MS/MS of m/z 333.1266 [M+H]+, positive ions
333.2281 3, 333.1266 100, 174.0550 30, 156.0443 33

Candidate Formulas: C17H20N2O3S (-0.4 ppm), C9H22ClFN6O2S (-1.3 ppm), C18H13FN6 (+2.3 ppm), C10H26ClN4O2PS (-2.8 ppm), C10H17FN8O2S (+4.2 ppm); 37 CHNOPSFCl formulas within 5 ppm
Formula: C17H20N2O3S
Fragments: 156.0443 C10H6NO+
Smiles: O=S(C)(=O)C1CCCN(C(=O)c2cccc3cccnc23)CC1
Instrument: Orbitrap ID-X
Collision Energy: 20% (normalized)
